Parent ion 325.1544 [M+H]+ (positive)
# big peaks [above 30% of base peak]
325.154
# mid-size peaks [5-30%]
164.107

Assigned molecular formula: C19H20N2O3. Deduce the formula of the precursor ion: C19H21N2O3+. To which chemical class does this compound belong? Indolecarboxylic acids and derivatives. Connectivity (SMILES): O=C(OC1CC2CC3CC(C1)N2CC3=O)c1c[nH]c2ccccc12. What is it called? dolasetron. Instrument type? Orbitrap ID-X. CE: NCE 20%.
